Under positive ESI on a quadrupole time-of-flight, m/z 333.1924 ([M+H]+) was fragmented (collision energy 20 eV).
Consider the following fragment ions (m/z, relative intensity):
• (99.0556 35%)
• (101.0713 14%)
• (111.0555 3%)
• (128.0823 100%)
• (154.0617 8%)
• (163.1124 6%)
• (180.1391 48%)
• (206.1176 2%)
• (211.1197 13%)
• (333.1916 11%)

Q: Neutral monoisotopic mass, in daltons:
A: 332.1848
Q: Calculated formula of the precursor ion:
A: C17H25N4O3+
Q: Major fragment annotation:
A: 211.1197 C9H15N4O2+; 180.1391 C11H18NO+; 163.1124 C11H15O+; 154.0617 C6H8N3O2+; 128.0823 C5H10N3O+; 101.0713 C4H9N2O+; 99.0556 C4H7N2O+
Q: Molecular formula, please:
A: C17H24N4O3
Q: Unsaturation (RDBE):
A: 8
Q: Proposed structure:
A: Cc1noc(CCNC(=O)NC(C)COc2c(C)cccc2C)n1
